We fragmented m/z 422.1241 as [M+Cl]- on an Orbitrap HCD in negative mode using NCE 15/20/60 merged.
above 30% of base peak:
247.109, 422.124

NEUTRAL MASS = 387.1543
CANDIDATE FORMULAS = C18H21N5O5 (+1.1 ppm), C13H24F3N5O3S (-1.3 ppm), C10H22F5N5O5 (+1.5 ppm), C14H26FNO10 (+1.6 ppm), C11H18F5N9O (-1.9 ppm); 46 CHNOPSFCl formulas within 5 ppm
FORMULA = C18H21N5O5
PRECURSOR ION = C18H21ClN5O5-
RDBE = 11
SMILES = Cc1noc(CNC(=O)N2CCC(C(=O)Nc3ccc4c(c3)OCO4)CC2)n1
